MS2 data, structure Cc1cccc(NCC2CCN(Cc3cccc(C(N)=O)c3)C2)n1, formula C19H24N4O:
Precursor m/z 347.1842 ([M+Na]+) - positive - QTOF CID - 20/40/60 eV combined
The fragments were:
98.0986  30, 136.0874  10, 167.1320  10, 262.1943  12, 347.1862  100
Ion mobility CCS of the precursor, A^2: 180.7
